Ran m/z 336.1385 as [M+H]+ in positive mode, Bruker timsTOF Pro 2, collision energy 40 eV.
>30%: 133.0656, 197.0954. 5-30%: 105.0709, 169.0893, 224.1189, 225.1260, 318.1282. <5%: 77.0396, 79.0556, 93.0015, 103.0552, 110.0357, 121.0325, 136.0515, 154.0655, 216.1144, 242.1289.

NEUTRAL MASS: 335.1304
NEUTRAL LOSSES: H2O (water) to 318.1282
FORMULA: C16H21N3O3S
RDBE: 8
GROUPS: amide, benzene ring, pyrazole
SMILES: C(CS(=O)(=O)CC)n1ccc(NC(=O)c2ccc(CC)cc2)n1
